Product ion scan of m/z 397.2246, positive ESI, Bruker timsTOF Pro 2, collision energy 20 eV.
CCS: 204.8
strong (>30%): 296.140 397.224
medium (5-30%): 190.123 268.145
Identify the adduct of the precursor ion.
[M+H]+
What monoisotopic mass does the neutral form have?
396.2161
Which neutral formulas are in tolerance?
C21H33ClN2O3 (-1.6 ppm), C22H28N4O3 (+3.0 ppm), C16H29N8O2P (+5.6 ppm), C19H34F2O4S (+6.9 ppm), C15H33N4O6P (+9.0 ppm); 61 CHNOPSFCl formulas within 10 ppm
Empirical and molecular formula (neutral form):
C22H28N4O3
Looking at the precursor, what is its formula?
C22H29N4O3+
Formula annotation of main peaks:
296.140 C17H18N3O2+; 268.145 C16H18N3O+; 190.123 C12H16NO+
Neutral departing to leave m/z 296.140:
C5H11NO
Output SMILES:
O=C(Nc1ccc(N2CCOCC2)cn1)C(c1ccccc1)N1CCC(O)CC1
Molecule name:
2-(4-hydroxypiperidin-1-yl)-N-[5-(morpholin-4-yl)pyridin-2-yl]-2-phenylacetamide
